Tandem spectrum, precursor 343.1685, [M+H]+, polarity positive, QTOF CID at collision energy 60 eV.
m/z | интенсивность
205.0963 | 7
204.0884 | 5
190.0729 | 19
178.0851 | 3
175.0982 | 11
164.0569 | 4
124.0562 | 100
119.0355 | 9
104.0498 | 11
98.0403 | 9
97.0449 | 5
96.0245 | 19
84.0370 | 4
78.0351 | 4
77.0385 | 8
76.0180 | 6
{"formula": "C17H19FN6O", "fragments": "205.0963 C9H11N5O+; 190.0729 C8H8N5O+; 175.0982 C9H11N4+; 124.0562 C7H7FN+; 119.0355 C5H3N4+; 104.0498 C7H6N+; 98.0403 C5H5FN+; 96.0245 C5H3FN+", "rdbe": "11", "smiles": "CC(NC(=O)c1cc(C(C)(C)C)n2ncnc2n1)c1ncccc1F"}
